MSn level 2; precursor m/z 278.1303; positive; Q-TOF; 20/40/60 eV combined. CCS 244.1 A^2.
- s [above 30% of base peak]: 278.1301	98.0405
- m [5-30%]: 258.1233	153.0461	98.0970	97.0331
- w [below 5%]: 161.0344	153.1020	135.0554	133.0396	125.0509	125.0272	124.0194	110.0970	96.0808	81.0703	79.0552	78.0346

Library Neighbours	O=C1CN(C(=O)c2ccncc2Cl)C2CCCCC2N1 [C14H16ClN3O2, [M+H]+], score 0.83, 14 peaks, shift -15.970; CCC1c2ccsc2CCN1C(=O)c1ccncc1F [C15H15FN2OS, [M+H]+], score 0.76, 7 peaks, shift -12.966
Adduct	[M+H]+
Formula	C14H16FN3O2
Fragments	258.1233 C14H16N3O2+; 153.0461 C7H6FN2O+; 98.0970 C6H12N+; 98.0405 C5H5FN+; 97.0331 C5H4FN+; 81.0703 C6H9+
Smiles	O=C1CN(C(=O)c2ccncc2F)C2CCCCC2N1
